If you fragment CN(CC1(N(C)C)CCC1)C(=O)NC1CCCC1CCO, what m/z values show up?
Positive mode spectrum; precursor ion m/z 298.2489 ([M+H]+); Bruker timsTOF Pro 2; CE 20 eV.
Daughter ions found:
98.097 ... 0.04 / 112.113 ... 0.33
143.155 ... 1.00 / 169.134 ... 0.05
253.192 ... 0.14 / 298.249 ... 0.75
